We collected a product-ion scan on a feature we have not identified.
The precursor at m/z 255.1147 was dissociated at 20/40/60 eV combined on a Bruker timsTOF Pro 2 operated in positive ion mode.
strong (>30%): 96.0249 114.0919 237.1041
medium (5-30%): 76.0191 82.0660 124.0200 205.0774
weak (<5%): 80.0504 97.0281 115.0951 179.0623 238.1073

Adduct [M+H]+ -> M = 255.1147 - 1.0073 = 254.1074 Da
Candidates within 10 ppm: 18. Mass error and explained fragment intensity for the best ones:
C12H15FN2O3 +3.0 ppm, 95%
C12H18N2O2S -5.8 ppm, 72%
C7H16ClFN6O +6.3 ppm, 55%
C6H16FN6O2P +7.0 ppm, 58%
C15H14N2O2 +7.5 ppm, 56%
Top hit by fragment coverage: C12H15FN2O3 [+3.0 ppm, RDBE 6]
Fragments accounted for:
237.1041 C12H14FN2O2+, loss of water (H2O)
205.0774 C11H10FN2O+, loss of CH6O2
179.0623 C9H8FN2O+, loss of C3H8O2
124.0200 C6H3FNO+, loss of C6H13NO2
114.0919 C6H12NO+, loss of C6H4FNO2
96.0249 C5H3FN+, loss of C7H13NO3
82.0660 C5H8N+, loss of C7H8FNO3
Cleaved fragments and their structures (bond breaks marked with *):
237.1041 *CC1CC(OC)CN1C(=O)c1ccc(F)cn1
205.0774 *CC1CC(*)CN1C(=O)c1ccc(F)cn1
124.0200 *C(=O)c1ccc(F)cn1
114.0919 *CC1CC(OC)CN1*
The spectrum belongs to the C12H15FN2O3 compound COC1CC(CO)N(C(=O)c2ccc(F)cn2)C1.
